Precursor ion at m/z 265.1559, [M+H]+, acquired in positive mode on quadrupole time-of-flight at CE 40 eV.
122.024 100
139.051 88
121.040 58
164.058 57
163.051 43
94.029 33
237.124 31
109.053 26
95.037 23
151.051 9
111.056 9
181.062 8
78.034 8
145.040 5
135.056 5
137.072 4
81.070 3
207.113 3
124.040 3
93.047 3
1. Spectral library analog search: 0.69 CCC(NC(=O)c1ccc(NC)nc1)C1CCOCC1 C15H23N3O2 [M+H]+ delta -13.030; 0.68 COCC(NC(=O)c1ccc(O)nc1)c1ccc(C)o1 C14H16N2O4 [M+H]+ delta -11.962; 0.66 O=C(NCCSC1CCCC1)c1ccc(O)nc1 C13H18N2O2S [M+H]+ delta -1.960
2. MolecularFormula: C14H20N2O3
3. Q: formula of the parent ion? C14H21N2O3+
4. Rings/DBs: 6
5. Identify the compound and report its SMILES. CCOc1cc(C(=O)NC2COCC2(C)C)ccn1
